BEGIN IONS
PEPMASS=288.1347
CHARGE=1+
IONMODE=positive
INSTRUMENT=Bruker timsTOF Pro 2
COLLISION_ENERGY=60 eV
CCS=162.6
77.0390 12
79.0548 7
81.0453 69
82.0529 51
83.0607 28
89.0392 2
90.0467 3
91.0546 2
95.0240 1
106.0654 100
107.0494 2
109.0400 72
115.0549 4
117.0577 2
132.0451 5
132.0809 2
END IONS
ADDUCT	[M+H]+
FORMULA	C15H17N3O3
FRAGMENTS	109.0400 C5H5N2O+; 106.0654 C7H8N+; 83.0607 C4H7N2+; 82.0529 C4H6N2+; 81.0453 C4H5N2+
DIAGNOSTIC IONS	91.0546 = benzyl/tropylium, 77.0390 = phenyl
NAME	2-methyl-3-[4-(1-methyl-1H-imidazole-5-amido)phenyl]propanoic acid
SMILES	CC(Cc1ccc(NC(=O)c2cncn2C)cc1)C(=O)O
